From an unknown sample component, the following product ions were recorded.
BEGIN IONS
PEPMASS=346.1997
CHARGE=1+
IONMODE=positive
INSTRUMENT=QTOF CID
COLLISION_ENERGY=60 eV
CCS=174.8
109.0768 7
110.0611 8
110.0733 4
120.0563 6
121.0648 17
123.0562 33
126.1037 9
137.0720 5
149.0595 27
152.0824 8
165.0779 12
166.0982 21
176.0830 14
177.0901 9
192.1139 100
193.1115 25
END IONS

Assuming [M+H]+, what neutral mass results? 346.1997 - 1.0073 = 345.1924 Da.
For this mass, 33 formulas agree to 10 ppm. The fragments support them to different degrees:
C13H24FN7O3 -0.1 ppm, 100%
C14H28N5O3P -1.6 ppm, 100%
C16H23N7O2 +3.2 ppm, 100%
C17H32NO2PS +9.5 ppm, 100%
Result: C16H23N7O2 (+3.2 ppm, RDBE 9). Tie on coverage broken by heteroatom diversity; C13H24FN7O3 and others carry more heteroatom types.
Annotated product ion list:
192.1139 C10H14N3O+, loss of C6H10N4O
176.0830 C9H10N3O+, loss of C7H14N4O
166.0982 C8H12N3O+, loss of C8H12N4O
123.0562 C6H7N2O+, loss of C10H17N5O
121.0648 C8H9O+, loss of C8H15N7O
Parts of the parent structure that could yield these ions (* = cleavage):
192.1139 *CCN(CC*)c1nc(C)cc(OC)n1
123.0562 *c1nc(C)cc(OC)n1
Answer: C16H23N7O2, COc1cc(C)nc(N2CCN(C(=O)CCCn3cncn3)CC2)n1
